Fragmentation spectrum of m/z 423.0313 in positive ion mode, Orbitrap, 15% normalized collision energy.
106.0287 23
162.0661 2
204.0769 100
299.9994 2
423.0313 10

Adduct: [M+H]+
Formula: C16H15IN4O2
Fragments: 204.0769 C10H10N3O2+; 106.0287 C6H4NO+
Rdbe: 11
Smiles: CC(CC(=O)Nc1ccc(I)cc1)=NNC(=O)c1cccnc1
